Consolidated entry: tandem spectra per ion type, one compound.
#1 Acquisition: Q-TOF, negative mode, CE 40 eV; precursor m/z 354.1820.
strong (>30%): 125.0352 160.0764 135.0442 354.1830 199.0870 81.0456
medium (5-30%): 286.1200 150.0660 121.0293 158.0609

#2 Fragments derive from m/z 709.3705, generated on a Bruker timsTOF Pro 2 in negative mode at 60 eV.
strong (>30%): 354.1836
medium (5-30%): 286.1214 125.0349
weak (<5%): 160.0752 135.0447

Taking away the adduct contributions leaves 355.1893 from 354.1820 as [M-H]-; 355.1889 from 709.3705 as [2M-H]-.
1. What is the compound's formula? C20H25N3O3
2. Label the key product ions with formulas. from the [2M-H]- precursor, 354.1836 C20H24N3O3-, 286.1214 C15H16N3O3-, 160.0752 C10H10NO-, 135.0447 C8H7O2-
3. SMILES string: Cc1cc(C(=O)N2CCOC(c3cccc(O)c3)C2)nn1C(C)C1CC1
